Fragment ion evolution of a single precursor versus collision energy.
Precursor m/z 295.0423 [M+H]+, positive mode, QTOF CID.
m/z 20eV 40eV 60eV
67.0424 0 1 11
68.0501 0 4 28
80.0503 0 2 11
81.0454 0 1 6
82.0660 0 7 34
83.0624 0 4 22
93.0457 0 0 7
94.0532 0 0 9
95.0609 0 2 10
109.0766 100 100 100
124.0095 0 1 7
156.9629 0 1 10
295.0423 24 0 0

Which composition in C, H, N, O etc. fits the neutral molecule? C12H11ClN4OS. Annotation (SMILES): CC(c1cnn(C)c1)c1nc(-c2ccsc2Cl)no1.
